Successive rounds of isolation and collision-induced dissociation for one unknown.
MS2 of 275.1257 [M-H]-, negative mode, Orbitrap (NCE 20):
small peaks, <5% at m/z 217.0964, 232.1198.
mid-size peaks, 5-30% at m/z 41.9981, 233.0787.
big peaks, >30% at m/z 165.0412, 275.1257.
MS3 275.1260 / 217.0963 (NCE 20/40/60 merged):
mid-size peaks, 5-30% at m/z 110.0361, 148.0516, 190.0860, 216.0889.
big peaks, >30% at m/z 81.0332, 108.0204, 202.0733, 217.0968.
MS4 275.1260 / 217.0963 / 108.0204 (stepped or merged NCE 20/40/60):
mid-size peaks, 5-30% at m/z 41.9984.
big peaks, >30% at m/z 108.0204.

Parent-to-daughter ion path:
C12H15N6O2-, minus C2H4NO gives C10H11N5O-, minus C6H9N2 gives C4H2N3O-
Formula: C12H16N6O2
Smiles: CC(C)n1nccc1C(=O)Nc1cnn(CC(N)=O)c1
Name: N-[1-(carbamoylmethyl)-1H-pyrazol-4-yl]-1-(propan-2-yl)-1H-pyrazole-5-carboxamide
